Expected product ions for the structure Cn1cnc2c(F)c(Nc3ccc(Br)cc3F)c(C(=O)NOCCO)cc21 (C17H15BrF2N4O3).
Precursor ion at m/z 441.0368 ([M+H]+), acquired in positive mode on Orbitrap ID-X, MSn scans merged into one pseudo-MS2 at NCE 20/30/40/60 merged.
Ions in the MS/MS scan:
high [above 30% of base peak]: 285.071 180.057 [C8H7FN3O+] 165.070 150.046. mid [5-30%]: 441.037 [C17H16BrF2N4O3+] 379.000 [C15H10BrF2N4O+] 187.950 [C6H4BrFN+] 152.062.
